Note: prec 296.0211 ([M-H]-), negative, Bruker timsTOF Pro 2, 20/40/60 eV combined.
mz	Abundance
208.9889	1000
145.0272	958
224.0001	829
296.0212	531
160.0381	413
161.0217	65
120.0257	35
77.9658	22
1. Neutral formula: C10H10F3NO4S
2. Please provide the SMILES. CC(NS(=O)(=O)c1cccc(C(F)(F)F)c1)C(=O)O
